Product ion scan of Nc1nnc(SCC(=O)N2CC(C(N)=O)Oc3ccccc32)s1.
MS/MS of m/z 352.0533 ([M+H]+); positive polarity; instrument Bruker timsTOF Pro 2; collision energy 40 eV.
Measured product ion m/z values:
- BIG PEAKS, >30%: 98.0356 173.9796 [C4H4N3OS2+]
- MID-SIZE PEAKS, 5-30%: 70.0409
- SMALL PEAKS, <5%: 118.0658 [C8H8N+] 134.0607 [C8H8NO+] 145.9844 [C3H4N3S2+] 146.0611 [C9H8NO+] 174.0555 [C10H8NO2+]
CCS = 173.2
